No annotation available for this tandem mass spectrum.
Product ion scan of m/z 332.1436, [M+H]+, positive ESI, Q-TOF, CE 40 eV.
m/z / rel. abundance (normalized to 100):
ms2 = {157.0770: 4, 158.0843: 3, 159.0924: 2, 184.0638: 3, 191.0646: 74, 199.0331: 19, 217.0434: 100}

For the [M+H]+ case the neutral comes to 332.1436 - 1.0073 = 331.1363 Da.
Of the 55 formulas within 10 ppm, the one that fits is C17H21N3O2S (+2.6 ppm, RDBE 9).
Key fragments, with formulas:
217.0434 C11H9N2OS+, loss of C6H13NO
199.0331 C11H7N2S+, loss of C6H15NO2
191.0646 C10H11N2S+, loss of C7H11NO2
184.0638 C11H8N2O+, loss of C6H14NOS
Spectrum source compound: Cc1ccc(-c2ncccc2NC(=O)NC2CCCOCC2)s1, C17H21N3O2S.
